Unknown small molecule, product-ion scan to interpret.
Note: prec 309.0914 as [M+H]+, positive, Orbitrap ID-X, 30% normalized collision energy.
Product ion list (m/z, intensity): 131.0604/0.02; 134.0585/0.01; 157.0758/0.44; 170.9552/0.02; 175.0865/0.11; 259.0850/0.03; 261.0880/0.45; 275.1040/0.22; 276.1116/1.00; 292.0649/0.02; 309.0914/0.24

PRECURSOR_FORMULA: C15H13N6S+. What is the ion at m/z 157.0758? C10H9N2+. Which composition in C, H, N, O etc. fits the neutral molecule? C15H12N6S. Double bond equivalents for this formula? 13. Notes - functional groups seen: thioether; benzene ring; imidazole; pyrimidine. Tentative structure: Cc1nc2ccccc2nc1CSc1ncnc2nc[nH]c12.
